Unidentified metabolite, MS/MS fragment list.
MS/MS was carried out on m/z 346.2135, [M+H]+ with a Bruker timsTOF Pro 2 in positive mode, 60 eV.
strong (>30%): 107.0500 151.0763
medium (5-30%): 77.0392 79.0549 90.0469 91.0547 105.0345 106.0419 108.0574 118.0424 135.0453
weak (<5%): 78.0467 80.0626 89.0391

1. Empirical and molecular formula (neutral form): C19H27N3O3
2. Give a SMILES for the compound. CCc1nnc(C2CCCN(Cc3ccc(OC)c(OC)c3)C2C)o1
